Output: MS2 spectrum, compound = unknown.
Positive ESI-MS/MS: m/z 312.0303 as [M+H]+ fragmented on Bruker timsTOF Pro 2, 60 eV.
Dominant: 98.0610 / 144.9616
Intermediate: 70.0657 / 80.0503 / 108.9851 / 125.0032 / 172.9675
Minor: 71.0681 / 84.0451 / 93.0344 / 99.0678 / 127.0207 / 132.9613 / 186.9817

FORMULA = C13H11Cl2N3O2
SMILES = CN1CC(c2nc(-c3cc(Cl)cc(Cl)c3)no2)CC1=O
